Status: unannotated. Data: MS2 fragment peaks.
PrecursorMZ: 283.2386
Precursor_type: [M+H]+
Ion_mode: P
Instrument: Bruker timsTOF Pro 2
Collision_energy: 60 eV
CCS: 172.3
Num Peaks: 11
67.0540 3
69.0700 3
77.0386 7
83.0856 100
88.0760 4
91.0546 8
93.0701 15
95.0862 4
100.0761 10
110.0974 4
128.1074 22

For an [M+H]+ ion, the uncharged species has mass 283.2386 - 1.0073 = 282.2313 Da.
Accurate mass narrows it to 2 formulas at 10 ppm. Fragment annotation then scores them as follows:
C16H30N2O2 +2.1 ppm, 92%
C9H27FN8O +7.6 ppm, 2%
The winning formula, C16H30N2O2, shows a +2.1 ppm deviation and RDBE 3.
Working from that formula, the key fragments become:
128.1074 C7H14NO+, loss of C9H17NO
110.0974 C7H12N+, loss of C9H19NO2
100.0761 C5H10NO+, loss of C11H21NO; methylene-morpholinium
93.0701 C7H9+, loss of C9H22N2O2
91.0546 C7H7+, loss of C9H24N2O2
83.0856 C6H11+, loss of C10H20N2O2
77.0386 C6H5+, loss of C10H26N2O2
Each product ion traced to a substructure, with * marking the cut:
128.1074 *NC(=O)C1CCCCC1
100.0761 *C(*)N1CCOCC1
83.0856 *C1CCCCC1
Answer: C16H30N2O2, C(NC(=O)C1CCCCC1)C(C(C)C)N1CCOCC1
